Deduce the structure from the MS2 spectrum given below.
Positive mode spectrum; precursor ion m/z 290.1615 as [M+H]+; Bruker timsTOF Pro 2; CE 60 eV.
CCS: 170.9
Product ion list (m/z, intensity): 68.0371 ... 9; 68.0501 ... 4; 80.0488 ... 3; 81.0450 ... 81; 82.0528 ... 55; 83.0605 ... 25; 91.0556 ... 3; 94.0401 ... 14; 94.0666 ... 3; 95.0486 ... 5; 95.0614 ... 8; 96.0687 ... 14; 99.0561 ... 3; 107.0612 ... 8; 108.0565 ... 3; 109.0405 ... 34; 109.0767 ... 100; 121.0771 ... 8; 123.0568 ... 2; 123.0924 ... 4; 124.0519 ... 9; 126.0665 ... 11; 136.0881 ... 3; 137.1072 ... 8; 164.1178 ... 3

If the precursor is [M+H]+, then M = 290.1615 - 1.0073 = 289.1542 Da.
Got 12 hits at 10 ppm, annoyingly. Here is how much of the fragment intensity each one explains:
C14H19N5O2 +1.2 ppm, 98%
C11H20FN5O3 -2.7 ppm, 99%
C12H24N3O3P -4.5 ppm, 99%
Candidate C14H19N5O2 preferred (+1.2 ppm, RDBE 8); candidates such as C11H20FN5O3 achieve the same coverage only with more heteroatom kinds.
Proposed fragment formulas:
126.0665 C5H8N3O+, loss of C9H12N2O
109.0767 C6H9N2+, loss of C8H11N3O2
109.0405 C5H5N2O+, loss of C9H15N3O
96.0687 C5H8N2+, loss of C9H12N3O2
94.0401 C4H4N3+, loss of C10H16N2O2
83.0605 C4H7N2+, loss of C10H13N3O2
82.0528 C4H6N2+, loss of C10H14N3O2
81.0450 C4H5N2+, loss of C10H15N3O2
68.0371 C3H4N2+, loss of C11H16N3O2
Putative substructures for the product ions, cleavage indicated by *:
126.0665 *NC(=O)c1cncn1C
109.0405 *C(=O)c1cncn1C
Final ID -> Cn1cc(OC2CCCC2NC(=O)c2cncn2C)cn1 | C14H19N5O2
No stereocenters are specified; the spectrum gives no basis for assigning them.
